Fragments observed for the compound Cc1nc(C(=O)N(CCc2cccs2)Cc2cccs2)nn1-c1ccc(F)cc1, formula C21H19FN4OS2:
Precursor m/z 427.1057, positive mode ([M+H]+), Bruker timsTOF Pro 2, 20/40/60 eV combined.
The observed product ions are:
**abundant (above 30% of base peak)** 97.011
**less abundant (5-30%)** 204.058 [C10H7FN3O+], 221.084 [C10H10FN4O+], 427.107 [C21H20FN4OS2+]
**low abundance (below 5%)** 123.027, 135.036, 207.030, 343.103 [C17H16FN4OS+]
Collision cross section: 196.0
